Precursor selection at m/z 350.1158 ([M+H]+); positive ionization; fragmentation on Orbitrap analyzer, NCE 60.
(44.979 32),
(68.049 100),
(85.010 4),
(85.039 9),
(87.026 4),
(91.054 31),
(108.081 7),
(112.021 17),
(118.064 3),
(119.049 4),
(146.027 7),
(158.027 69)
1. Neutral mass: 349.1096
2. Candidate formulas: C22H14F3N (+2.0 ppm), C11H17ClF5N5 (-2.1 ppm), C16H19N3O4S (-3.2 ppm); 41 CHNOPSFCl formulas within 5 ppm
3. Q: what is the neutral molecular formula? C16H19N3O4S
4. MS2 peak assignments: 158.027 C6H8NO2S+, 146.027 C5H8NO2S+, 112.021 C5H6NS+, 108.081 C7H10N+, 91.054 C7H7+, 85.039 C3H5N2O+, 68.049 C4H6N+, 44.979 CHS+
5. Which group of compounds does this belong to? Carboxylic acids and derivatives / Amino acids, peptides, and analogues
6. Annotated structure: CC1=C(C(=O)O)N2C(=O)C(NC(=O)C(N)C3=CCC=CC3)C2SC1
7. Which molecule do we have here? cephradine
